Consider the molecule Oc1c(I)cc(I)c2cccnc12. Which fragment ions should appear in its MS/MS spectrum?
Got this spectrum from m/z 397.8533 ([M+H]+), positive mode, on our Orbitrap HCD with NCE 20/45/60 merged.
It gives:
Ion m/z = 116.0491; 144.0441; 242.9541; 270.9491; 397.8535
Relative = 0.038; 1.000; 0.021; 0.235; 0.093
annotation = C8H6N+; C9H6NO+; C8H6IN+; C9H6INO+; C9H6I2NO+
